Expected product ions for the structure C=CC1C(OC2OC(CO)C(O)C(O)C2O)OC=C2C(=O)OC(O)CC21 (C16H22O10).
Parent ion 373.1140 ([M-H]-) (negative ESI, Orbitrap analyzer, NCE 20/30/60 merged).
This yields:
strong (>30%): 59.013 [C2H3O2-] 193.050 [C10H9O4-] 97.029 [C5H5O2-] 89.024 [C3H5O3-] 373.113 [C16H21O10-] 149.060 [C9H9O2-] 71.013 [C3H3O2-]
medium (5-30%): 69.034 [C4H5O-] 101.024 [C4H5O3-] 119.034 [C4H7O4-] 113.024 [C5H5O3-] 167.070 [C9H11O3-] 123.044 [C7H7O2-] 93.034 [C6H5O-] 85.029 [C4H5O2-] 179.055 [C6H11O6-]
